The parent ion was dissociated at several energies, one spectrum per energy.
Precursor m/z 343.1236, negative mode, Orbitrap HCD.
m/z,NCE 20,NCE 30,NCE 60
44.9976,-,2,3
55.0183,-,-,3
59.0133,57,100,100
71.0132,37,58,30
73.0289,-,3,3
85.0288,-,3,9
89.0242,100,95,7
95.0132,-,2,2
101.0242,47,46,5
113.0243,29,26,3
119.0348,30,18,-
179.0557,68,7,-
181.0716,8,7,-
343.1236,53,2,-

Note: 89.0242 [C3H5O3-] is the top peak at low CE, replaced by 59.0133 [C2H3O2-] once the energy is high.
{"adduct": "[M-H]-", "fragments": "179.0557 C6H11O6-, 119.0348 C4H7O4-, 113.0243 C5H5O3-, 101.0242 C4H5O3-, 89.0242 C3H5O3-, 71.0132 C3H3O2-, 59.0133 C2H3O2-", "formula": "C12H24O11", "np_class": "Carbohydrates > Saccharides", "smiles": "OCC(O)C(O)C(OC1OC(CO)C(O)C(O)C1O)C(O)CO"}
